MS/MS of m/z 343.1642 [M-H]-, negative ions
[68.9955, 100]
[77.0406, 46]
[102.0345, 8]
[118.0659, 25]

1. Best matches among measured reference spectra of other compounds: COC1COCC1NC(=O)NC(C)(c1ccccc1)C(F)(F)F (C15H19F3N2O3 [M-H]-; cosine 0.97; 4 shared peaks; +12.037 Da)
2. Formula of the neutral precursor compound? C17H23F3N2O2
3. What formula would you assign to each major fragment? 118.0659 C8H8N-, 68.9955 CF3-
4. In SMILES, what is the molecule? CC(NC(=O)NC1CCC(CO)CC1)(c1ccccc1)C(F)(F)F
5. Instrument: Bruker timsTOF Pro 2
6. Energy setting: 60 eV
7. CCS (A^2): 183.2
